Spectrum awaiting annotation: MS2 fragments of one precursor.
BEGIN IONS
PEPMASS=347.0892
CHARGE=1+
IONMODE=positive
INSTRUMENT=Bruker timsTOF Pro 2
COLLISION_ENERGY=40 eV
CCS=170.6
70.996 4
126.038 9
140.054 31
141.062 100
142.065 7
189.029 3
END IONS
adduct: [M+H]+
formula: C17H18N2O2S2
smiles: CC(C)c1nc(CS(=O)Cc2cc(-c3ccccc3)no2)cs1
